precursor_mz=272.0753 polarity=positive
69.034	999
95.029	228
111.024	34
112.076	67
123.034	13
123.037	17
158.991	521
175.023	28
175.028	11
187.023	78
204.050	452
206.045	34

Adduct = [M+H]+
Formula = C12H14FNO3S
Smiles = O=C(NCCS(=O)(=O)c1ccccc1F)C1CC1
Instrument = Bruker timsTOF Pro 2
Collision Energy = 40 eV
Ccs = 154.1
